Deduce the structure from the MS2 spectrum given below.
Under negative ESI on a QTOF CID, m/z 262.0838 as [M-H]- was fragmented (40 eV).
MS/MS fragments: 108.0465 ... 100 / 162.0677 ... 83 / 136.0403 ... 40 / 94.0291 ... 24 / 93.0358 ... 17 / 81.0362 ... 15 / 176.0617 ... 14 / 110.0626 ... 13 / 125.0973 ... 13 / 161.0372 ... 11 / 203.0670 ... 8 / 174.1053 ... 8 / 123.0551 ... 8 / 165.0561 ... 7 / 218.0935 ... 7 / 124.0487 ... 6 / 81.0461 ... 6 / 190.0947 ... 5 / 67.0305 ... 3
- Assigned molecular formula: C12H13N3O4
- What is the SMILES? Cc1oc(CNC(=O)c2ccnn2C)cc1C(=O)O
